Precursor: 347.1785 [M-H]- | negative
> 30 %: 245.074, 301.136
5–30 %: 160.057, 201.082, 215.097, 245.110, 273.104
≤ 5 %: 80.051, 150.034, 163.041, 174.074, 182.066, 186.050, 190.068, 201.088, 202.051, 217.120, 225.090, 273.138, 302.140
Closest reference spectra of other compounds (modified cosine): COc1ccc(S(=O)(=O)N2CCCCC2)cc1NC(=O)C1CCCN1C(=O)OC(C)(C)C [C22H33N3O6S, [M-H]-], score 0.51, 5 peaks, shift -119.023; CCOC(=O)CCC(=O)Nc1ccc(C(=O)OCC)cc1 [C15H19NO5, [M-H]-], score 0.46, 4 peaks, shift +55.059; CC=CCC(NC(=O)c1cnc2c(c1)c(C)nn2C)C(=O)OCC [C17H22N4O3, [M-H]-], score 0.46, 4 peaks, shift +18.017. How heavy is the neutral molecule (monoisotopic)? 348.1849. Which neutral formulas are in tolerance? C19H25FN2O3 (+2.5 ppm), C9H26F2N8O2S (-2.8 ppm), C18H30ClFO3 (-2.8 ppm), C17H27F3N2S (+3.1 ppm), C17H33O3PS (-8.7 ppm); 41 CHNOPSFCl formulas within 10 ppm. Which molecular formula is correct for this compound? C19H25FN2O3. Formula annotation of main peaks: 301.136 C17H18FN2O2-, 273.104 C15H14FN2O2-, 245.110 C14H14FN2O-. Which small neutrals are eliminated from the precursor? C2H6O (ethanol) to 301.136. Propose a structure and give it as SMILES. CCOC(=O)c1ccc(F)c(C)c1NC(=O)C1CCN(C2CC2)CC1. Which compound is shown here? ethyl 2-(1-cyclopropylpiperidine-4-amido)-4-fluoro-3-methylbenzoate. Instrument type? Bruker timsTOF Pro 2. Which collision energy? 40 eV. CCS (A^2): 186.2.
